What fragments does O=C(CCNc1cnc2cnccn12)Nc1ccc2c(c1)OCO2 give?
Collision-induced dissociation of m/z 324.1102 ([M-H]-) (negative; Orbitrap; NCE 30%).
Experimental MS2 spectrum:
intense: 41.003, 136.040. moderate: 178.051. faint: 108.045, 161.084, 324.111.
